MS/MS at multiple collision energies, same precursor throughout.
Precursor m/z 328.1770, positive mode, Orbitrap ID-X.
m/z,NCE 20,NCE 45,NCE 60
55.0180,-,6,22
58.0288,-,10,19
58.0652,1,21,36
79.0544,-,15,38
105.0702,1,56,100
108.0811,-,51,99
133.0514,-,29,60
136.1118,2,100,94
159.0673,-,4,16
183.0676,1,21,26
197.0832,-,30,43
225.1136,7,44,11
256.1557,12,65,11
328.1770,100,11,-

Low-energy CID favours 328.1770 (C17H22N5O2+), whereas high-energy CID favours 105.0702 (C8H9+).
{"adduct": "[M+H]+", "formula": "C17H21N5O2", "smiles": "CC1OC2(CC3CCC(C2)N3c2nccnc2C#N)CN(C)C1=O"}
